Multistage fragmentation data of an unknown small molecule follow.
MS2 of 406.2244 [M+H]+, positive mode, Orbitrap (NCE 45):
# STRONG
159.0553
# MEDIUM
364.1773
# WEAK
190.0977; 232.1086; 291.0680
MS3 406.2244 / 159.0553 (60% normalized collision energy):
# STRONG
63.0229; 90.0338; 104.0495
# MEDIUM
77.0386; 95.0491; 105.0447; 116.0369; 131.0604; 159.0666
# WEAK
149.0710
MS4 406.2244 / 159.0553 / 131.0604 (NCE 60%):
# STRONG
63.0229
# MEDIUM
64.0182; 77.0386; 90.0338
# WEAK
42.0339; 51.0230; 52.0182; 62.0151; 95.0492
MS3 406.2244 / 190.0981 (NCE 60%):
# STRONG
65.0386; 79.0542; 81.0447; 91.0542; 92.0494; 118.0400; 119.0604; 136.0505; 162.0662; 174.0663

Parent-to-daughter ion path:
C23H28N5O2+, minus C14H21N3O gives C9H7N2O+, minus CO gives C8H7N2+
C23H28N5O2+, minus C13H16N2O gives C10H12N3O+
Give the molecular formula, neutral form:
C23H27N5O2
Classification:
Organoheterocyclic compounds > Piperidines > N-acylpiperidines
Compound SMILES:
Cc1nc2ccc(C(=O)N3CCC4(CC3)CC(=O)c3c(cnn3C(C)C)C4)cc2[nH]1
